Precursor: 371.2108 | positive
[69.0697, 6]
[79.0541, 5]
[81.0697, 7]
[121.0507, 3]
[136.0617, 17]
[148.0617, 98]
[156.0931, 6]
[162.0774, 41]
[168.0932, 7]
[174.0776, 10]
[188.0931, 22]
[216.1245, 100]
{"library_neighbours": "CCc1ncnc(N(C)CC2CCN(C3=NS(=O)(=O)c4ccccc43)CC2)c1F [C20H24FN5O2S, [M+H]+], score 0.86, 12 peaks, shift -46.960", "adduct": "[M+H]+", "formula": "C18H23FN8", "smiles": "c12[nH]cnc1ncnc2N1CCC(CN(C)c2ncnc(CC)c2F)CC1", "instrument": "Orbitrap ID-X", "collision_energy": "NCE 60%"}
